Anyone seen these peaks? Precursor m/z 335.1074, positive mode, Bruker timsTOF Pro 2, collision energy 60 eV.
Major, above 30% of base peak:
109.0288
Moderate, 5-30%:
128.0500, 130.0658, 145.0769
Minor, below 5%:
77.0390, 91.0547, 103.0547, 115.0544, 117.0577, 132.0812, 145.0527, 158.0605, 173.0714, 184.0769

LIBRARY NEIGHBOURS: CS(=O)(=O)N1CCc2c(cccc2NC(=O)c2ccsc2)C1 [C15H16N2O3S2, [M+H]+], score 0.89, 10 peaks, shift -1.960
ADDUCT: [M+H]+
FORMULA: C16H18N2O4S
GROUPS: amide, sulfonamide, benzene ring, furan
SMILES: Cc1occc1C(=O)Nc1cccc2c1CCN(S(C)(=O)=O)C2
NAME: N-(2-methanesulfonyl-1,2,3,4-tetrahydroisoquinolin-5-yl)-2-methylfuran-3-carboxamide
